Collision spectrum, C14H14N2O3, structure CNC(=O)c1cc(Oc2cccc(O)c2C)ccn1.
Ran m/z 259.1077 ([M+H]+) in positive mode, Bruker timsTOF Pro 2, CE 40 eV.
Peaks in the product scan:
241.0980 | 115
200.0717 | 999
199.0629 | 52
185.0481 | 524
172.0765 | 92
157.0530 | 89
154.0661 | 61
145.0653 | 211
144.0815 | 123
127.0548 | 105
117.0704 | 163
115.0546 | 54
107.0495 | 49
